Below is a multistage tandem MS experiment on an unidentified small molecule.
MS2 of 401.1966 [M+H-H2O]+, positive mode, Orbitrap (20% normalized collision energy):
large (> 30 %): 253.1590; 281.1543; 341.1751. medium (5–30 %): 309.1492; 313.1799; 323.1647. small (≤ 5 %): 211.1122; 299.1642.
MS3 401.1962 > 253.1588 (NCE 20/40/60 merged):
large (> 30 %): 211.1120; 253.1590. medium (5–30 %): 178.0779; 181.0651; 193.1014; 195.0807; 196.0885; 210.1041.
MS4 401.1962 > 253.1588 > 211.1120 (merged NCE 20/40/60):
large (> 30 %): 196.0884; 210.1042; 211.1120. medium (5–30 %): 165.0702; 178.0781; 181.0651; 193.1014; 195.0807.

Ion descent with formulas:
C23H29O6+ -(C5H8O5)-> C18H21O+ -(C3H6)-> C15H15O+
{"formula": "C23H30O7", "class": "Lipids and lipid-like molecules > Prenol lipids > Diterpenoids", "smiles": "COC(=O)C1(C)CCC(=O)C2(C)c3c(O)cc(C(C)C)cc3C(O)C(OC(C)=O)C12"}
